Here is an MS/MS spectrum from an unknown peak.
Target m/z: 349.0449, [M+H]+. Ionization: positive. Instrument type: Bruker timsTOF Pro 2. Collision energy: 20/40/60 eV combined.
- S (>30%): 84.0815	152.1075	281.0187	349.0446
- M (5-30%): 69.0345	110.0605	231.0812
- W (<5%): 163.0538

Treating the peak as [M+H]+ leaves a neutral of 349.0449 - 1.0073 = 348.0376 Da.
Elemental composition C13H17ClN2O3S2 (+2.0 ppm, RDBE 6), picked from 142 formulas within 10 ppm.
So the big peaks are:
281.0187 C9H14ClN2O2S2+, loss of C4H4O
231.0812 C9H15N2O3S+, loss of C4H3ClS
152.1075 C9H14NO+, loss of C4H4ClNO2S2
110.0605 C6H8NO+, loss of C7H10ClNO2S2
84.0815 C5H10N+, loss of C8H8ClNO3S2; tetrahydropyridinium (piperidine type)
69.0345 C4H5O+, loss of C9H13ClN2O2S2
Give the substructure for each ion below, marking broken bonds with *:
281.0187 *N1CCC(NS(=O)(=O)c2sccc2Cl)CC1
231.0812 *S(=O)(=O)NC1CCN(C(=O)C2CC2)CC1
152.1075 *C1CCN(C(=O)C2CC2)CC1
84.0815 *C1CCN(*)CC1
Structure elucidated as O=C(C1CC1)N1CCC(NS(=O)(=O)c2sccc2Cl)CC1; its formula is C13H17ClN2O3S2.
